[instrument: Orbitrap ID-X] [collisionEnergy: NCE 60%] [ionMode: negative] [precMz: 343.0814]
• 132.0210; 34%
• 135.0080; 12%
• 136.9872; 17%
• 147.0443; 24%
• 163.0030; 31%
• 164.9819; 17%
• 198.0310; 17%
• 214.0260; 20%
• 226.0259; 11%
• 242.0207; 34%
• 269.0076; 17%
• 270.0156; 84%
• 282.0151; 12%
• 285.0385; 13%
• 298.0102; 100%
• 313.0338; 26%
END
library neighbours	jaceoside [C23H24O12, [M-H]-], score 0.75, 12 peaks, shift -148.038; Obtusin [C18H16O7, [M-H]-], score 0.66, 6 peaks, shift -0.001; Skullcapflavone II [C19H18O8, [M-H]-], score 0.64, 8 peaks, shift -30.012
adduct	[M-H]-
candidate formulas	C10H19F2N4O3PS (+0.9 ppm), C15H8N10O (+1.2 ppm), C17H19F3S2 (+1.9 ppm), C18H16O7 (-2.7 ppm), C13H20Cl2F2N2O2 (+4.9 ppm); 51 CHNOPSFCl formulas within 5 ppm
formula	C18H16O7
rdbe	11
class	Phenylpropanoids and polyketides > Flavonoids > O-methylated flavonoids
np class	Shikimates and Phenylpropanoids > Flavonoids > Flavones
name	Eupatilin
smiles	COc1ccc(-c2cc(=O)c3c(O)c(OC)c(O)cc3o2)cc1OC
